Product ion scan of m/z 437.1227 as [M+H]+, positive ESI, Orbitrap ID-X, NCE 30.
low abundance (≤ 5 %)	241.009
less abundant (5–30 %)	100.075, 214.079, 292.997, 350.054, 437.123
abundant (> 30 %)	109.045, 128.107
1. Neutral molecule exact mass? 436.1162
2. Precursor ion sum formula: C21H27BrFN2O2+
3. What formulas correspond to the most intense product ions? 292.997 C14H11BrFO+, 128.107 C7H14NO+, 109.045 C7H6F+
4. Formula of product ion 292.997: C14H11BrFO+
5. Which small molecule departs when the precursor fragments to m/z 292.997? C7H16N2O
6. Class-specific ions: 109.045 = fluorobenzyl, 100.075 = methylene-morpholinium
7. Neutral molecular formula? C21H26BrFN2O2
8. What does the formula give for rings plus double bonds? 9
9. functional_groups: secondary amine; tertiary amine; benzene ring; morpholine; aryl fluoride; aryl bromide
10. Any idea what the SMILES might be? Fc1ccccc1COc1ccc(Br)cc1CNCCCN1CCOCC1
